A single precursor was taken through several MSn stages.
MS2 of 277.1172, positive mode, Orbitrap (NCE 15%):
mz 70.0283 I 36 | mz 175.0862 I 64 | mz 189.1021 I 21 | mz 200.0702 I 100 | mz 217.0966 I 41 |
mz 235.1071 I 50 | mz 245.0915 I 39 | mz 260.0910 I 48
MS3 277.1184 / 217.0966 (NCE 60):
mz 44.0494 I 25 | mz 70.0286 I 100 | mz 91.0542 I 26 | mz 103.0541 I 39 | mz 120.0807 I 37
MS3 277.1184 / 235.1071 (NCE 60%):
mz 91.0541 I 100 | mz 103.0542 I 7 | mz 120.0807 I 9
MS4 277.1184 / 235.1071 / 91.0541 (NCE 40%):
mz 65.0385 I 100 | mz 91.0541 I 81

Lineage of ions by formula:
C14H17N2O4+, minus C2H4O2 gives C12H13N2O2+
C14H17N2O4+, minus C2H2O gives C12H15N2O3+, minus C5H8N2O3 gives C7H7+
Identify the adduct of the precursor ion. [M+H-H2O]+. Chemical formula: C14H18N2O5. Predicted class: Organic acids and derivatives > Carboxylic acids and derivatives > Amino acids, peptides, and analogues. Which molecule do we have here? aspartame. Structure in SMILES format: COC(=O)C(Cc1ccccc1)NC(=O)C(N)CC(=O)O.
